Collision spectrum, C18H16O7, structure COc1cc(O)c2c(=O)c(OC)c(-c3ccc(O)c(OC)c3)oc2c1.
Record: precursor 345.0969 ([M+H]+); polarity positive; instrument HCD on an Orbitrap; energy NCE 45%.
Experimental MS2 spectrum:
- >30%: 330.0739, 315.0507
- 5-30%: 345.0972, 329.0661, 287.0557, 259.0603
- <5%: 301.0713, 231.0655
